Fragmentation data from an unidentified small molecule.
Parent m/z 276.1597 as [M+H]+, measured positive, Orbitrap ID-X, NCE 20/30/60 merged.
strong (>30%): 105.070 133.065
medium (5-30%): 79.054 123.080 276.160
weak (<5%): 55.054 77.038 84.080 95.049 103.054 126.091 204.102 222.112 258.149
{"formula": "C16H21NO3", "smiles": "Cc1ccc(C(=O)N(CCC(=O)O)CC2CC2)cc1C"}
